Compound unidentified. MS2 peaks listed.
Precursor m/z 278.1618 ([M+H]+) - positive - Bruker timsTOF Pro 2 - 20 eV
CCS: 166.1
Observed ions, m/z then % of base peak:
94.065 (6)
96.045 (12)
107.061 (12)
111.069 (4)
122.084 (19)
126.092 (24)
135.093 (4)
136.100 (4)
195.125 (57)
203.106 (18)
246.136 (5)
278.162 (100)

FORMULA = C13H19N5O2
GROUPS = methoxy; tertiary amine; pyrrolidine
SMILES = O(C)C1CN(Cc2cc(C)no2)CC1c1cn(C)nn1
